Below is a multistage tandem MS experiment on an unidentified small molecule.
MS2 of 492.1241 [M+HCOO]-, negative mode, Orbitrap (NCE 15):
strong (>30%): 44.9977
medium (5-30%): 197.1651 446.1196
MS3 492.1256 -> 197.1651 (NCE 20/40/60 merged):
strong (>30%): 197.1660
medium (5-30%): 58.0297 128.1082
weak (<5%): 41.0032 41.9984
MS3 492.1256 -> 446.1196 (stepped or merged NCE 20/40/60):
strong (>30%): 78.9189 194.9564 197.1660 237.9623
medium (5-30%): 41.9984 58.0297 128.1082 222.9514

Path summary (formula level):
C21H27BrN5O4- -(C10H6BrN3O3)-> C11H21N2O-
C21H27BrN5O4- -(CH2O2)-> C20H25BrN5O2-
What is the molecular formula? C20H26BrN5O2. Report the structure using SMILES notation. CCCC(C)NC(=O)C1CCCN(C(=O)c2ccc(Br)cc2-n2cncn2)C1.
